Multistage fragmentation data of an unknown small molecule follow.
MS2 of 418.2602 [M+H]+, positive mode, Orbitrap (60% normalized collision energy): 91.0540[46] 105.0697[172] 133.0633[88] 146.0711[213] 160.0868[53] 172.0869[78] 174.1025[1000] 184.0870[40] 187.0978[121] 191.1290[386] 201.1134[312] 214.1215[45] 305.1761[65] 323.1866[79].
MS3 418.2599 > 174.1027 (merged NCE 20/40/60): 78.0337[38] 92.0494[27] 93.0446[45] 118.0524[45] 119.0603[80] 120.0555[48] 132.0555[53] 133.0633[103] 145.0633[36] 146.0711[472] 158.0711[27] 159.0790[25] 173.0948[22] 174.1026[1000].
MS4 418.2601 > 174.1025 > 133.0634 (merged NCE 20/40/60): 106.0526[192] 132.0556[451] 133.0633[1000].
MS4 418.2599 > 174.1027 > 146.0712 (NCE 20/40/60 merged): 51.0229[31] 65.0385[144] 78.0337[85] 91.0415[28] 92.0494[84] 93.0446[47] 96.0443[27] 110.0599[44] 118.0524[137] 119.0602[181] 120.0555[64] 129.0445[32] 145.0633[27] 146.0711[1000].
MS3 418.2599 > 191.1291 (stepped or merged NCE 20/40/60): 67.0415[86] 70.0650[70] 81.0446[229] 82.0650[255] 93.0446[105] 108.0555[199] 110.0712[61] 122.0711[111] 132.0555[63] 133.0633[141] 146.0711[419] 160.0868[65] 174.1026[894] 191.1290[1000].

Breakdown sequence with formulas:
C25H32N5O+ -(C15H20N2O)-> C10H12N3+ -(C3H5)-> C7H7N3+
C25H32N5O+ -(C15H20N2O)-> C10H12N3+ -(C2H4)-> C8H8N3+
C25H32N5O+ -(C15H17NO)-> C10H15N4+
- Predicted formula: C25H31N5O
- What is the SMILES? O=C(CCc1ccccc1)N1CCCC2(C1)Nc1cccnc1N=C2NC1CCCC1
